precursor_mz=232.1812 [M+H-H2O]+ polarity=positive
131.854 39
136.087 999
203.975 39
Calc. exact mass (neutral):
249.1841
Top-ranked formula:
C14H23N3O
Q: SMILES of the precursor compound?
Cc1cnc(NCC2(C)CCCCC2O)nc1C
MS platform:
Bruker timsTOF Pro 2
Collision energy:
40 eV
CCS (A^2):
151.2
